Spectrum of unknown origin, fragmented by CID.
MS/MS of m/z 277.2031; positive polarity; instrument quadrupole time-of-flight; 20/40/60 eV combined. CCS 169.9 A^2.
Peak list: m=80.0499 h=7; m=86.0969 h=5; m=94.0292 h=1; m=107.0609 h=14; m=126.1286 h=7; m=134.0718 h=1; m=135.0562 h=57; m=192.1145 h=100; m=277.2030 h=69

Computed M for [M+H]+: 277.2031 - 1.0073 = 276.1958
8 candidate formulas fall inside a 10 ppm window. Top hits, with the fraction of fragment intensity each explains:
C12H25FN4O2 -1.2 ppm, 6%
C15H24N4O +2.9 ppm, 100%
C13H29N2O2P -3.0 ppm, 6%
C14H29ClN2O -3.7 ppm, 6%
C8H21FN10 +8.5 ppm, 10%
The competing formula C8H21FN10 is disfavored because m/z 192.1145, explained by C15H24N4O as C10H14N3O+, is not a subformula ion of it.
Given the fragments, C15H24N4O is the most plausible formula (+2.9 ppm; RDBE 6).
Which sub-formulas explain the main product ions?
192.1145 C10H14N3O+, loss of piperidine (C5H11N)
135.0562 C7H7N2O+, loss of C8H18N2
126.1286 C8H16N+, loss of C7H9N3O
107.0609 C6H7N2+, loss of C9H18N2O
80.0499 C5H6N+, loss of C10H19N3O
Fragment-to-structure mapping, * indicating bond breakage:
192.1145 *CC(C)NC(=O)c1cnc(C)nc1C
135.0562 *C(=O)c1cnc(C)nc1C
126.1286 *C(C)CN1CCCCC1
107.0609 *c1cnc(C)nc1C
Formula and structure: C15H24N4O; Cc1ncc(C(=O)NC(C)CN2CCCCC2)c(C)n1
